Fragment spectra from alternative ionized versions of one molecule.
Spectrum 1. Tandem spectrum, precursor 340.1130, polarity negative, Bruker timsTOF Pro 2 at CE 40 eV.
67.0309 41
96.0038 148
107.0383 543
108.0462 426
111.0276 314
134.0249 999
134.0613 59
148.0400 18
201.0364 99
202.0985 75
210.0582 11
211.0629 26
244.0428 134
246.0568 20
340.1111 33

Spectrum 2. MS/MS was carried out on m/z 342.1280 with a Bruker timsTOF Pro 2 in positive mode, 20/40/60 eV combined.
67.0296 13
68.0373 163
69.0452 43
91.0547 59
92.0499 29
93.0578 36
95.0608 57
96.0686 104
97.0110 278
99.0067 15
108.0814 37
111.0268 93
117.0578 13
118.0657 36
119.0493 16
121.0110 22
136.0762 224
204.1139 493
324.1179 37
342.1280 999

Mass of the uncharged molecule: 341.1203 from 340.1130 as [M-H]-; 341.1207 from 342.1280 as [M+H]+.
{"formula": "C18H19N3O2S", "fragments": "from the [M+H]+ precursor, 204.1139 C11H14N3O+, 136.0762 C8H10NO+, 97.0110 C5H5S+, 96.0686 C5H8N2+, 68.0373 C3H4N2+", "smiles": "C(=O)(CCc1ccsc1)Nc1cccc(OCCn2ccnc2)c1", "name": "N-{3-[2-(1H-imidazol-1-yl)ethoxy]phenyl}-3-(thiophen-3-yl)propanamide"}
